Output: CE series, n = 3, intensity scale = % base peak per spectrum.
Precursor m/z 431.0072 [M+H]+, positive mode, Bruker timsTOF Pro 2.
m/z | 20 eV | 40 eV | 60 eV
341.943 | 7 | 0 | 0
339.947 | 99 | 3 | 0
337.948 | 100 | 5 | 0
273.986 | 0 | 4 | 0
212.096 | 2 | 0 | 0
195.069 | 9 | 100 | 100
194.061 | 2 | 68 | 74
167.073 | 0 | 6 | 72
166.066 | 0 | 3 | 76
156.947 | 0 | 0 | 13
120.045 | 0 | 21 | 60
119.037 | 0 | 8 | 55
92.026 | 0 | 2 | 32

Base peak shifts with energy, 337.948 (C13H9BrNO3S+) first, then 195.069 (C13H9NO+) at the top of the ramp.
{"fragments": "337.948 C13H9BrNO3S+; 195.069 C13H9NO+; 194.061 C13H8NO+; 166.066 C12H8N+; 120.045 C7H6NO+; 119.037 C7H5NO+", "formula": "C19H15BrN2O3S", "smiles": "O=C(Nc1ccccc1)c1ccccc1NS(=O)(=O)c1ccccc1Br"}
